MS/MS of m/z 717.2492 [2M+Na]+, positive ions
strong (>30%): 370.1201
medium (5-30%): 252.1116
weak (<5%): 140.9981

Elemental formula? C17H21N3O3S
Annotate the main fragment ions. 252.1116 C13H15N3NaO+, 140.9981 C4H6NaO2S+
Give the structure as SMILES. Cc1cccc(CCC(=O)Nc2ccnn2C2CCS(=O)(=O)C2)c1
Which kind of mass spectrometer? Bruker timsTOF Pro 2
CE: 40 eV
Collision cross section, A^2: 253.0
